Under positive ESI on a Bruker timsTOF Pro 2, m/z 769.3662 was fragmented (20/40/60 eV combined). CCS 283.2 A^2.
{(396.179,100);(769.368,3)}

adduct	[2M+Na]+
neutral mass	373.1889
formula	C21H27NO5
